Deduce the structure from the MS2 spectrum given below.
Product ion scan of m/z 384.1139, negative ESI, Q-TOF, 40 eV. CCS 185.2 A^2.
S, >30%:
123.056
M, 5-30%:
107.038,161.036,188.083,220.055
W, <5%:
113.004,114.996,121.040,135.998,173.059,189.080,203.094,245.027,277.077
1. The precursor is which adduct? [M-H]-
2. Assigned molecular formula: C18H19N5O3S
3. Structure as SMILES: COc1ccc(-n2c(C)nnc2SCC(=O)NCc2ncccc2O)cc1
